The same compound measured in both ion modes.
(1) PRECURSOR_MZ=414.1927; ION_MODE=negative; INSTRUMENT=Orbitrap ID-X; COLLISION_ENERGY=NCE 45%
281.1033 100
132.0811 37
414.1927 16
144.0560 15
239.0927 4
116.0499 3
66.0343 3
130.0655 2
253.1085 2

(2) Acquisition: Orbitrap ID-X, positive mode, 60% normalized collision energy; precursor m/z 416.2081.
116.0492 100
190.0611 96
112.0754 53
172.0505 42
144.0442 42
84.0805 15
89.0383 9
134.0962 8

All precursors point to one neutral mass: 415.2000 from 414.1927 as [M-H]-, 415.2008 from 416.2081 as [M+H]+.
Question: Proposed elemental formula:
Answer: C24H25N5O2
Question: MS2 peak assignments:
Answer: from the [M+H]+ precursor, 172.0505 C9H6N3O+, 144.0442 C9H6NO+, 116.0492 C8H6N+, 112.0754 C6H10NO+, 84.0805 C5H10N+
Question: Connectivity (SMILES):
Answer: c1cc(-c2cc(C(=O)N3CCC(C(=O)N4c5ccccc5CC4C)CC3)[nH]n2)ccn1
Question: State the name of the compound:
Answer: 2-METHYL-1-{1-[5-(PYRIDIN-4-YL)-1H-PYRAZOLE-3-CARBONYL]PIPERIDINE-4-CARBONYL}-2,3-DIHYDRO-1H-INDOLE
